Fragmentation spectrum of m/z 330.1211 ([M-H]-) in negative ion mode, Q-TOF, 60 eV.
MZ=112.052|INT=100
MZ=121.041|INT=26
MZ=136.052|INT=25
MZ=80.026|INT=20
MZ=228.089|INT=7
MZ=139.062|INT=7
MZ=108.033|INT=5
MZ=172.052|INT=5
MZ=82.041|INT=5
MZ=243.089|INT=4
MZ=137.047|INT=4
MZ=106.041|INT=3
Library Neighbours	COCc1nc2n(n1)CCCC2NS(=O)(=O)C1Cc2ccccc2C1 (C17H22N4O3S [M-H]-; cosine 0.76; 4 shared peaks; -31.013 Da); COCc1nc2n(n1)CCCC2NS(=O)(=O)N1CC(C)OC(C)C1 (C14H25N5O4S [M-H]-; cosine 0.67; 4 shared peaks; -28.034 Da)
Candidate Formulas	C15H17N5O4 (+1.0 ppm), C8H22FN7O2S2 (+7.0 ppm), C10H15F2N9O2 (-10.0 ppm); 52 CHNOPSFCl formulas within 10 ppm
Formula	C15H17N5O4
Fragments	243.089 C12H11N4O2-; 228.089 C11H10N5O-; 139.062 C5H7N4O-; 136.052 C6H6N3O-; 121.041 C6H5N2O-; 112.052 C4H6N3O-; 82.041 C3H4N3-; 80.026 C3H2N3-
Smiles	COCc1nc2n(n1)CCCC2NC(=O)c1ccc(C(=O)O)cn1
